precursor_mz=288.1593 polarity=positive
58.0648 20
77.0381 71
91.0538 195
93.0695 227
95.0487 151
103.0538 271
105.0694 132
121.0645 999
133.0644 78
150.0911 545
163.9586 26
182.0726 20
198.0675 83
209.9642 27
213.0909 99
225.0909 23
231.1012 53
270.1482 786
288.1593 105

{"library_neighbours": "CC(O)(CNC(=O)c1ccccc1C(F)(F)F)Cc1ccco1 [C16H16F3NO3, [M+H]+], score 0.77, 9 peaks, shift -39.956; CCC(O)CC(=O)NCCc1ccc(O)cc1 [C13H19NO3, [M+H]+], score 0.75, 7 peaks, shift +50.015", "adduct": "[M+H]+", "formula": "C17H21NO3", "precursor_ion": "C17H22NO3+", "fragments": "270.1482 C17H20NO2+, 150.0911 C9H12NO+, 121.0645 C8H9O+", "diagnostic_ions": "91.0538 = benzyl/tropylium; 77.0381 = phenyl", "name": "ritodrine", "smiles": "CC(NCCc1ccc(O)cc1)C(O)c1ccc(O)cc1", "instrument": "Orbitrap ID-X", "collision_energy": "stepped or merged NCE 20/30/60"}
